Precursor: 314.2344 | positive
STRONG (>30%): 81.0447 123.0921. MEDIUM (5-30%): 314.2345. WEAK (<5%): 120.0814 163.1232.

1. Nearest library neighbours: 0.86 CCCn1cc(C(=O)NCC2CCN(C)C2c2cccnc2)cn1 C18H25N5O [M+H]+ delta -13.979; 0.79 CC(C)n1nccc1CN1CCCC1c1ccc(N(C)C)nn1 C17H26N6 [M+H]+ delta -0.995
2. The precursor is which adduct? [M+H]+
3. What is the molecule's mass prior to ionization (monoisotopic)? 313.2266
4. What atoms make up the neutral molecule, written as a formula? C18H27N5
5. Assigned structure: CCCn1cc(CNCC2CCN(C)C2c2cccnc2)cn1
6. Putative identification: {[(2R,3S)-1-methyl-2-(pyridin-3-yl)pyrrolidin-3-yl]methyl}[(1-propyl-1H-pyrazol-4-yl)methyl]amine
7. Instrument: Bruker timsTOF Pro 2
8. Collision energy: stepped 20/40/60 eV
9. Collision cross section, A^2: 179.8
